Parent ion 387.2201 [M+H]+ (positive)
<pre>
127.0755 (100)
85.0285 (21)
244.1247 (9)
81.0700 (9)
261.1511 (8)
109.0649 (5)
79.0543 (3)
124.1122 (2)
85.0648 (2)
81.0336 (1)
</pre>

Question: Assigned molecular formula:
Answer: C21H27FN4O2
Question: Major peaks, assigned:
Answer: 261.1511 C14H18FN4+; 244.1247 C14H15FN3+; 127.0755 C7H11O2+; 85.0285 C4H5O2+; 81.0700 C6H9+
Question: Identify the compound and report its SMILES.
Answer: C1CC(C2(NC(=O)CCC3CCCO3)CC2)CCN1c1ncc(C#N)cc1F
Question: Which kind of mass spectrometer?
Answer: Orbitrap ID-X
Question: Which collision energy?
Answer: 30% (normalized)
